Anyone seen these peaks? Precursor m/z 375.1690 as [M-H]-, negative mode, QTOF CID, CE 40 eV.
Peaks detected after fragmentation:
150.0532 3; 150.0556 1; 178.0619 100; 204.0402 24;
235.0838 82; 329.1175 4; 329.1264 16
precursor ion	C18H23N4O5-
neutral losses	C2H6O (ethanol) to 329.1264
formula	C18H24N4O5
rdbe	9
groups	ester; amide; tertiary amine; benzene ring; piperidine
smiles	C1(C(=O)OCC)CCCN(CC(=O)Nc2cc(C(N)=O)cc(C(N)=O)c2)C1
